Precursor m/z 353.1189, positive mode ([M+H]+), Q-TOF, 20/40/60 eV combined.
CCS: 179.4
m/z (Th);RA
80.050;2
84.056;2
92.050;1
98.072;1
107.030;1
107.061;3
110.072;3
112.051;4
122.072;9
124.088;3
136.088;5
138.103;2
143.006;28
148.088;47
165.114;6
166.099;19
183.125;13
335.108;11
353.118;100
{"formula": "C16H18ClFN4O2", "groups": "amide; benzene ring; aryl fluoride; aryl chloride", "smiles": "Cc1n[nH]c(C2CCC(CNC(=O)Cc3ccc(F)cc3Cl)O2)n1"}
